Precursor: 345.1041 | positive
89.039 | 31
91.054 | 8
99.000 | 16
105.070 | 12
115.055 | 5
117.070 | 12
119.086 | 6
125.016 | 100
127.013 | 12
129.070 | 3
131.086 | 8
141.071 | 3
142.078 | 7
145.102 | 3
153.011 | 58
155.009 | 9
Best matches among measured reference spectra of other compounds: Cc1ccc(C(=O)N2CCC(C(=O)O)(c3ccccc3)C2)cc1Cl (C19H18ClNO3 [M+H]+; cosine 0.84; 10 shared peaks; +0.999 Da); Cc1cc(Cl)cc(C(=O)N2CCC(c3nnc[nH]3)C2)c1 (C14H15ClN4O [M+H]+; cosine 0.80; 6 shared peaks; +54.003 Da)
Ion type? [M+H]+
Monoisotopic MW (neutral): 344.0961
Molecular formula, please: C15H21ClN2O3S
Precursor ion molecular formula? C15H22ClN2O3S+
Assign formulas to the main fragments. 153.011 C8H6ClO+, 125.016 C7H6Cl+, 91.054 C7H7+, 89.039 C7H5+
Are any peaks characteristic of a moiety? 125.016 = chlorobenzyl
Output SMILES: Cc1ccc(C(=O)N2CCC(S(=O)(=O)NC(C)C)C2)c(Cl)c1
Instrument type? Bruker timsTOF Pro 2
CE: 60 eV
CCS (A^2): 177.6
